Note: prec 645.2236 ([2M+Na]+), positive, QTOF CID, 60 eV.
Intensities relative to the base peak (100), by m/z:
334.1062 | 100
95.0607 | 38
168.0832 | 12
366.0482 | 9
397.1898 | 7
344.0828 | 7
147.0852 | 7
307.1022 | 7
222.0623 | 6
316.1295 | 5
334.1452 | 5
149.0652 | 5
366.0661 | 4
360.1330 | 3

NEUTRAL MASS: 311.1169
FORMULA: C15H18FNO5
FRAGMENTS: 334.1062 C15H18FNNaO5+
